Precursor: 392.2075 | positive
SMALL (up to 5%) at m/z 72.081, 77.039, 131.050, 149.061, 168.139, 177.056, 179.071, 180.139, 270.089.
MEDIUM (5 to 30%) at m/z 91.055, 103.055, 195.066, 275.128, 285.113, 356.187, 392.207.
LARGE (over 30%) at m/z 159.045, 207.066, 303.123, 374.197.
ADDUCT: [M+H]+
NEUTRAL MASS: 391.1995
FORMULA: C21H29NO6
RDBE: 8
GROUPS: lactone; amide; phenol; alcohol; methoxy; benzene ring
SMILES: COc1c(C)c2c(c(O)c1CC=C(C)CCC(=O)NCC(C)(C)O)C(=O)OC2
INSTRUMENT: Bruker timsTOF Pro 2
COLLISION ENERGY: stepped 20/40/60 eV
CCS: 188.2
